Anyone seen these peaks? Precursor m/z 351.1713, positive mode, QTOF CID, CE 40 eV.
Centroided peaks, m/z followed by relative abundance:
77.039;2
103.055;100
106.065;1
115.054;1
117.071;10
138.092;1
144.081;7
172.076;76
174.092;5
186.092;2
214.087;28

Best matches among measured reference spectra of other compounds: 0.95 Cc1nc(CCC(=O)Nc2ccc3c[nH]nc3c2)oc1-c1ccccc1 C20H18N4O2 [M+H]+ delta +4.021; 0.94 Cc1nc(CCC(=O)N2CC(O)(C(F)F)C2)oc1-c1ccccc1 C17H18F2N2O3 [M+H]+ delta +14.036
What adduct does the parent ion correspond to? [M+H]+
Give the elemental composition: C21H22N2O3
Annotated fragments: 214.087 C13H12NO2+; 174.092 C11H12NO+; 172.076 C11H10NO+; 144.081 C10H10N+; 103.055 C8H7+
Please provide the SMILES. COCc1ccc(NC(=O)CCc2nc(C)c(-c3ccccc3)o2)cc1
